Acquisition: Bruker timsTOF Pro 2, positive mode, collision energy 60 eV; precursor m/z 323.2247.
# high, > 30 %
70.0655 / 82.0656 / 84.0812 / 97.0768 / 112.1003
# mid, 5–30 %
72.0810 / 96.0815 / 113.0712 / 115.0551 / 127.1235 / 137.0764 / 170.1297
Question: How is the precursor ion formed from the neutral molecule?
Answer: [M+H]+
Question: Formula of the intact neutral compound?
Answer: C17H27FN4O
Question: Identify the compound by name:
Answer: 3-[(1,4-dimethylpiperazin-2-yl)methyl]-1-[2-(4-fluoro-2-methylphenyl)ethyl]urea
Question: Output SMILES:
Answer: Cc1cc(F)ccc1CCNC(=O)NCC1CN(C)CCN1C
